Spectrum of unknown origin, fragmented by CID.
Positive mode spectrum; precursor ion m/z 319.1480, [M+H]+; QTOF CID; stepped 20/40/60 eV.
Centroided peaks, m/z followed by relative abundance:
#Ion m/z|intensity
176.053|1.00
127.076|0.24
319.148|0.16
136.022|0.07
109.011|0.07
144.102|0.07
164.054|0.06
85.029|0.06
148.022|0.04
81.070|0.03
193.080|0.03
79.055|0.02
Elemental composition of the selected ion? C17H23N2O2S+
Determine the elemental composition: C17H22N2O2S
Compute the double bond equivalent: 8
What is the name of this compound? N-[2-(1,3-benzothiazol-2-yl)propyl]-3-(oxolan-2-yl)propanamide
Deduced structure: CC(CNC(=O)CCC1CCCO1)c1nc2ccccc2s1
